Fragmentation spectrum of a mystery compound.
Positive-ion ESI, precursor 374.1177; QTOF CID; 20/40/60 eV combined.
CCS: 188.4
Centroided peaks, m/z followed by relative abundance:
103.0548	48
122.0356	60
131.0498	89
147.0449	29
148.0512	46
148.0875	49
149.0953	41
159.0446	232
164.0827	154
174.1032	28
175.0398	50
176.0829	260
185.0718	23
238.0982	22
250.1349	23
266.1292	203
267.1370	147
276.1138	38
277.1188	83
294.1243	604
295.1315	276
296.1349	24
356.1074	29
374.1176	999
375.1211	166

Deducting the [M+H]+ adduct from the precursor gives 374.1177 - 1.0073 = 373.1104 Da.
Accurate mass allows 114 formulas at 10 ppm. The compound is C18H19N3O4S (+2.1 ppm, 11 rings plus double bonds).
Breaking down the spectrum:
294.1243 C17H16N3O2+, loss of CH4O2S
266.1292 C16H16N3O+, loss of C2H4O3S
164.0827 C8H10N3O+, loss of C10H10O3S
159.0446 C10H7O2+, loss of C8H13N3O2S
148.0875 C8H10N3+, loss of C10H10O4S
148.0512 C7H6N3O+, loss of C11H14O3S
131.0498 C9H7O+, loss of C9H13N3O3S
122.0356 C5H4N3O+, loss of C13H16O3S
103.0548 C8H7+, loss of C10H13N3O4S
Portions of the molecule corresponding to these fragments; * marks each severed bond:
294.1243 *Cc1c(C(=O)Nc2cc3n(n2)CCCC3)oc2ccccc12
164.0827 *C(=O)Nc1cc2n(n1)CCCC2
159.0446 *Cc1c(C(*)=O)oc2ccccc12
131.0498 *Cc1c(*)oc2ccccc12
It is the C18H19N3O4S compound drawn as O=C(Nc1cc2n(n1)CCCC2)c1oc2ccccc2c1CS(C)(=O)=O.
